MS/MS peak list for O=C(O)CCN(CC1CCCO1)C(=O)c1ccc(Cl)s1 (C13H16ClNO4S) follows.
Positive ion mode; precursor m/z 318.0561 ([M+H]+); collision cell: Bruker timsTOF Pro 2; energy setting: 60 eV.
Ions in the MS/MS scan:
Peak: 72.985 / 0.20, Peak: 116.956 / 0.18 [C4H2ClS+], Peak: 144.951 / 1.00 [C5H2ClOS+]
Collision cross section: 166.3
